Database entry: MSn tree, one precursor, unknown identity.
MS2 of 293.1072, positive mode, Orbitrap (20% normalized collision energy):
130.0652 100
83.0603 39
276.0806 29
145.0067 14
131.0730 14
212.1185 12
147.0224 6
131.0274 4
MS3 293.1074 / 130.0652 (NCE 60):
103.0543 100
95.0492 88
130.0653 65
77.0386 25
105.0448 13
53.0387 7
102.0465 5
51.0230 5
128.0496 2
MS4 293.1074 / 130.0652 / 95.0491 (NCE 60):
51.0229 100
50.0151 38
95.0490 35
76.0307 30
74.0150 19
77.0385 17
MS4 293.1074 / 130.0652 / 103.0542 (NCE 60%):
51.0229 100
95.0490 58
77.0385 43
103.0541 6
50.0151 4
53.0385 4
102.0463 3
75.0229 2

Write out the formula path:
C13H17N4O2S+, minus C4H9N3O2S gives C9H8N+, minus CHN gives C8H7+
1. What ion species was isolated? [M+H]+
2. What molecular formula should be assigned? C13H16N4O2S
3. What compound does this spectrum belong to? N-[(1R,2R)-1-amino-2,3-dihydro-1H-inden-2-yl]-1-methyl-1H-imidazole-4-sulfonamide
4. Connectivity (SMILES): Cn1cnc(S(=O)(=O)NC2Cc3ccccc3C2N)c1
